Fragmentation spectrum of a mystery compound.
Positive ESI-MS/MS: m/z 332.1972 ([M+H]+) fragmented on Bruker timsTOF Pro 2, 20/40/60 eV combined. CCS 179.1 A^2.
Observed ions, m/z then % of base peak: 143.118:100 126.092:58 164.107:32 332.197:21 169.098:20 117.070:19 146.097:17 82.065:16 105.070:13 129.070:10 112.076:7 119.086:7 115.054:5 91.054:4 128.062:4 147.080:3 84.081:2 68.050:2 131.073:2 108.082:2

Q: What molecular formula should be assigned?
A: C18H25N3O3
Q: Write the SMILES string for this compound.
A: CN1CCC(CNC(=O)NCC2Cc3ccccc3CO2)CC1=O
Q: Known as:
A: 1-{[(3S)-3,4-dihydro-1H-2-benzopyran-3-yl]methyl}-3-[(1-methyl-2-oxopiperidin-4-yl)methyl]urea
